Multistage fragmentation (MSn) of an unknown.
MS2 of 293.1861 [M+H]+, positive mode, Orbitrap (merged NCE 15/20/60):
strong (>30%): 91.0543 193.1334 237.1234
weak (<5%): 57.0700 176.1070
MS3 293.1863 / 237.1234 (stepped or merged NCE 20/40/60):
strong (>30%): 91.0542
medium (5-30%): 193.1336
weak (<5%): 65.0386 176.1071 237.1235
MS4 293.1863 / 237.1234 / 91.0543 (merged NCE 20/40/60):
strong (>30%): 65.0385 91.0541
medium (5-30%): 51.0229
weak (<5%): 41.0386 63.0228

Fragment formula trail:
C16H25N2O3+, minus C4H8 gives C12H17N2O3+, minus C5H10N2O3 gives C7H7+
{"formula": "C16H24N2O3", "smiles": "CC(C)(C)OC(=O)N1CC(O)C(NCc2ccccc2)C1"}
